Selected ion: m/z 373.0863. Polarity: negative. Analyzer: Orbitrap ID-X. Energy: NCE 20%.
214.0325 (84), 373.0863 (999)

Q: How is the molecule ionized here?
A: [M-H]-
Q: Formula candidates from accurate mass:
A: C18H18N2O5S (-0.2 ppm), C9H18F4N2O9 (-3.4 ppm), C19H19O6P (+4.4 ppm), C24H13F3O (+4.6 ppm); 78 CHNOPSFCl formulas within 5 ppm
Q: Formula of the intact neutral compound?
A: C18H18N2O5S
Q: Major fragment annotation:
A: 214.0325 C12H8NOS-
Q: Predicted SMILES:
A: O=C(C1=C(O)C(=O)N(CCOCCO)C1c1ccccn1)c1cccs1
